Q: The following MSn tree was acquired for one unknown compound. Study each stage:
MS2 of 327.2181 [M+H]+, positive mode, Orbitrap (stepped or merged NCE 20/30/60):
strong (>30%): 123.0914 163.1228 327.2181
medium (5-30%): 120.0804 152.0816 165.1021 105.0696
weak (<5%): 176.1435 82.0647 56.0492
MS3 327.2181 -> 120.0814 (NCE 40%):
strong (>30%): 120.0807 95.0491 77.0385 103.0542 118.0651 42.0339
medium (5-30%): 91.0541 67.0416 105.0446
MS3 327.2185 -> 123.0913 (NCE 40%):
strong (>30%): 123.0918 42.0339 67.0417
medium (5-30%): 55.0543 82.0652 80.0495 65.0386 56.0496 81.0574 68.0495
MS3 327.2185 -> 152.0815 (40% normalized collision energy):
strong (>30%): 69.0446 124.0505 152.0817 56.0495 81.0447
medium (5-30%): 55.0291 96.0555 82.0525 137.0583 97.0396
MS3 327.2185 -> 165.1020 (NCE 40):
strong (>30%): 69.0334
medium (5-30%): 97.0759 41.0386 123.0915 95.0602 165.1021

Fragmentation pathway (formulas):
C19H27N4O+ -(C11H17N3O)-> C8H10N+
C19H27N4O+ -(C12H16N2O)-> C7H11N2+
C19H27N4O+ -(C10H14N2)-> C9H13N2O+
What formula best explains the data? C19H26N4O
Putative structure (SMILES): Cc1n[nH]c(C)c1C(C)CC(=O)N1CCN(c2ccccc2)CC1
